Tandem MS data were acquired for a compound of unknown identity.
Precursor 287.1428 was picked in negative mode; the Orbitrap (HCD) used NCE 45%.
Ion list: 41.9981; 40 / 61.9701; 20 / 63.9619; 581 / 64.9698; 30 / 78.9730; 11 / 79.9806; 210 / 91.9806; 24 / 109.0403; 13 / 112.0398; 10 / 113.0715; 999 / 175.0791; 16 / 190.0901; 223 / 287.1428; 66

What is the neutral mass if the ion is [M-H]-? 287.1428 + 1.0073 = 288.1501 Da.
Candidates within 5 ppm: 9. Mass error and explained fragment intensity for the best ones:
C16H20F4 -0.1 ppm, 0%
C14H17FN6 +0.7 ppm, 11%
C13H24N2O3S -2.4 ppm, 100%
C11H18F2N6O -3.3 ppm, 59%
The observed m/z 63.9619 matches O2S-, which is contained in C13H24N2O3S and absent from C11H18F2N6O.
The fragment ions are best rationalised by C13H24N2O3S (delta -2.4 ppm, RDBE 3).
Here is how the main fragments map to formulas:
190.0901 C8H16NO2S-, loss of C5H7NO
113.0715 C5H9N2O-, loss of C8H14O2S
79.9806 H2NO2S-, loss of C13H21NO
63.9619 O2S-, loss of C13H23N2O
41.9981 CNO-, loss of C12H23NO2S; cyanate
The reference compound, C1CCCC(CCS(=O)(=O)NCC2CNC(=O)C2)C1, has the formula C13H24N2O3S.
